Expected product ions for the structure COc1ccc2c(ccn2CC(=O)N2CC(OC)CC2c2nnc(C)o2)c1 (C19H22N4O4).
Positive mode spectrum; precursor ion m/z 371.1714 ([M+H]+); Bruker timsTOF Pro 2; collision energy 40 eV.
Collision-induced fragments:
# LARGE, above 30% of base peak
160.0761 [C10H10NO+]
# MEDIUM, 5-30%
117.0577 [C8H7N+] / 145.0525
# SMALL, below 5%
259.1446 [C15H19N2O2+]
CCS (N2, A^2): 187.0
